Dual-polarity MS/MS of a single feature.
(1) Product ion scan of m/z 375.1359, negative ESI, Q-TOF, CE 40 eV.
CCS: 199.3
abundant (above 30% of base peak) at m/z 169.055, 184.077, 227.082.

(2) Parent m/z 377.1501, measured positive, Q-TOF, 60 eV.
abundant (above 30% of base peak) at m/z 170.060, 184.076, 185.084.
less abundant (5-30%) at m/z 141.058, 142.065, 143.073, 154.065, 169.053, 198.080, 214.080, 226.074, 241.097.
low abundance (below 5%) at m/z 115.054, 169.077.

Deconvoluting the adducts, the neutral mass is 376.1432 from 375.1359 as [M-H]-; 376.1428 from 377.1501 as [M+H]+.
formula	C22H20N2O4
fragments	from the [M+H]+ precursor, 198.080 C12H10N2O+; 185.084 C12H11NO+; 184.076 C12H10NO+; 170.060 C11H8NO+; 154.065 C11H8N+
smiles	COc1ccc(-c2cncc(C(=O)NCC(C(=O)O)c3ccccc3)c2)cc1
